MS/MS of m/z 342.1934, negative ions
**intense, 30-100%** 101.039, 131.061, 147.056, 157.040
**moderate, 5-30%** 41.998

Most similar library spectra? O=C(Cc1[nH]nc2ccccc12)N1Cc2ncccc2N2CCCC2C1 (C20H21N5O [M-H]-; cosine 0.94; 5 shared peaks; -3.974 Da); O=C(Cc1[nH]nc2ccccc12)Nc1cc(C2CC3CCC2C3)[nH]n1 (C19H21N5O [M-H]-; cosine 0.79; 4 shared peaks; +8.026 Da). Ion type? [M-H]-. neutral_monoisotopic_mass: 343.2008. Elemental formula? C18H25N5O2. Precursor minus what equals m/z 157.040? C9H19N3O. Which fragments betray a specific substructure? 41.998 = cyanate. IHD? 9. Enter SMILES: O=C(N(C)C)N1CCN(C(=O)Cc2[nH]nc3ccccc23)C(C)(C)C1. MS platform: Orbitrap ID-X. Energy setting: NCE 60.
